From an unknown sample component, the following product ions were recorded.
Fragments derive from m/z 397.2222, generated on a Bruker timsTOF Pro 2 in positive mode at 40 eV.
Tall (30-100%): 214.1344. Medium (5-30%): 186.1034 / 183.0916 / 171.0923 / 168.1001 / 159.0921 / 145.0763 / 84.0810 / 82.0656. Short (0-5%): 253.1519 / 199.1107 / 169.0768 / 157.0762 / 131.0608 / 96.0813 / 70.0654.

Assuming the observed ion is [M+H]+, M is 397.2222 - 1.0073 = 396.2149 Da.
Elemental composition C20H27F3N4O (+3.1 ppm, RDBE 8), picked from 65 formulas within 10 ppm.
Fragment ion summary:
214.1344 C13H16N3+, loss of C7H12F3NO
171.0923 C8H12FN2O+, loss of C12H16F2N2
168.1001 C7H13F3N+, loss of C13H15N3O
159.0921 C10H11N2+, loss of C10H17F3N2O
84.0810 C5H10N+, loss of C15H18F3N3O
Putative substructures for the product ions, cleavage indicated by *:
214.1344 *CN1CCCN(c2ccccc2C#N)CC1
84.0810 *CN(*)CC(C)C
Final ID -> CC(C)CN(CC(F)(F)F)C(=O)CN1CCCN(c2ccccc2C#N)CC1 | C20H27F3N4O
